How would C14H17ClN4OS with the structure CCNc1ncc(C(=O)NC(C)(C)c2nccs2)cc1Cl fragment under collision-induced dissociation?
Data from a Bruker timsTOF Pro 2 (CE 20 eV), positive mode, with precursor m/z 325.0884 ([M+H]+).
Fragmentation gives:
strong (>30%): 126.0380 [C6H8NS+] 183.0327 [C8H8ClN2O+]
medium (5-30%): 200.0592 [C8H11ClN3O+] 240.0908 [C11H15ClN3O+] 325.0892 [C14H18ClN4OS+]
